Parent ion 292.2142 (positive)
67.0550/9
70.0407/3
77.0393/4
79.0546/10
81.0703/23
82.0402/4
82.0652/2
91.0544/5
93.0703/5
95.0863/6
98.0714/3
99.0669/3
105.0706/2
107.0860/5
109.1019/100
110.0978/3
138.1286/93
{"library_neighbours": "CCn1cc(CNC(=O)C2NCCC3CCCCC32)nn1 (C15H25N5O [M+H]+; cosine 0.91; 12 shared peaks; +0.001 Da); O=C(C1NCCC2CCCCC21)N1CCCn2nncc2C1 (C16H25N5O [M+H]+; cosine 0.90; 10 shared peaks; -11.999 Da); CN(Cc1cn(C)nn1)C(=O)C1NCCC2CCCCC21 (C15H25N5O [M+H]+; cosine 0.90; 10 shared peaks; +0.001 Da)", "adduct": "[M+H]+", "candidate_formulas": "C12H26FN5O2 (-0.4 ppm), C15H25N5O (+3.5 ppm), C12H29N5OS (-8.1 ppm); 7 CHNOPSFCl formulas within 10 ppm", "formula": "C15H25N5O", "smiles": "CCn1nncc1CNC(=O)C1NCCC2CCCCC21", "name": "N-[(1-ethyl-1H-1,2,3-triazol-5-yl)methyl]-decahydroisoquinoline-1-carboxamide", "instrument": "Bruker timsTOF Pro 2", "collision_energy": "60 eV", "ccs": "176.1"}
